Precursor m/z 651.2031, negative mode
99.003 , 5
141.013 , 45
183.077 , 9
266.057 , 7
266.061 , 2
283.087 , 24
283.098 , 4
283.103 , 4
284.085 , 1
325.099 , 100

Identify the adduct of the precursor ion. [2M-H]-. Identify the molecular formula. C13H18N4O4S. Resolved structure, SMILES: O=C(N)C1(CNC(=O)c2csc(NC(C)=O)n2)CCOCC1. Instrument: Bruker timsTOF Pro 2. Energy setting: 60 eV. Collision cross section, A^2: 239.2.
